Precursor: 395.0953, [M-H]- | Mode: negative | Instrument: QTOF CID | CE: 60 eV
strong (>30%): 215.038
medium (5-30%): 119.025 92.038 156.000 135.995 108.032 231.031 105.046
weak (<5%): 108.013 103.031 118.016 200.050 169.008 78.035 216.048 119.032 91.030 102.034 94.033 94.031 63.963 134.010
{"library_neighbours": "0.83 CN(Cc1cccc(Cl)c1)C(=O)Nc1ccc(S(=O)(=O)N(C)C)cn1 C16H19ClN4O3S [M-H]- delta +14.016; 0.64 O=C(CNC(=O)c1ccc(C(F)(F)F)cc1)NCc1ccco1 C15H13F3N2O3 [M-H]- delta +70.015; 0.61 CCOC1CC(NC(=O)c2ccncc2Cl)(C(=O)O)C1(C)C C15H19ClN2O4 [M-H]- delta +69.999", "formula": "C17H21ClN4O3S", "fragments": "135.995 C7H3ClN-; 119.025 C6H3N2O-; 108.013 C2H6NO2S-; 105.046 C6H5N2-; 103.031 C6H3N2-; 92.038 C5H4N2-", "groups": "sulfonamide; urea; benzene ring; pyridine; aryl chloride", "smiles": "c1(S(=O)(=O)N(C)C)ccc(NC(=O)N(CC)Cc2cccc(Cl)c2)nc1"}
